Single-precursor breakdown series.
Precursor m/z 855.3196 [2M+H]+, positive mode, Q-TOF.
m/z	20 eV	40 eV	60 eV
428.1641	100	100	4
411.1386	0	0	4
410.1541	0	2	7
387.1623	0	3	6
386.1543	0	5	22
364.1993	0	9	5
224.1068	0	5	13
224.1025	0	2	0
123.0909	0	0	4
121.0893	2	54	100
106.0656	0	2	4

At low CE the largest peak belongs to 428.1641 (C22H26N3O4S+); by high CE, 121.0893 (C8H11N+) is largest.
{"formula": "C22H25N3O4S", "smiles": "C12CCC(CC(=O)NC1)N2C(=O)c1ccc(S(=O)(=O)Nc2ccc(C)c(C)c2)cc1"}
